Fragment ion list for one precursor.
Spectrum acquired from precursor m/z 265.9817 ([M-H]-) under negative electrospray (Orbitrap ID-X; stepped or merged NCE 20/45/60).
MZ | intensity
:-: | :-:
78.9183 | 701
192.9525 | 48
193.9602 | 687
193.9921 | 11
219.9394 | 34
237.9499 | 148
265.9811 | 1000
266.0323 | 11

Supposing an [M-H]- ion, M works out to 265.9817 + 1.0073 = 266.9890 Da.
The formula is C11H10BrNO2 (-1.9 ppm, RDBE 7).
Top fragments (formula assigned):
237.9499 C9H5BrNO2-, loss of ethylene (C2H4)
219.9394 C9H3BrNO-, loss of ethanol (C2H6O)
193.9602 C8H5BrN-, loss of C3H4O2
192.9525 C8H4BrN-, loss of C3H5O2
78.9183 Br-, loss of C11H9NO2; bromide
Candidate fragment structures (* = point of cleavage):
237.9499 *OC(=O)c1c[nH]c2cc(Br)ccc12
219.9394 *C(=O)c1c[nH]c2cc(Br)ccc12
193.9602 *c1c[nH]c2cc(Br)ccc12
192.9525 *c1c[nH]c2cc(Br)ccc12
Has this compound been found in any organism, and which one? Iotrochota purpurea
The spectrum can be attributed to ethyl 6-bromo-1H-indole-3-carboxylate, C11H10BrNO2, CCOC(=O)c1c[nH]c2cc(Br)ccc12.
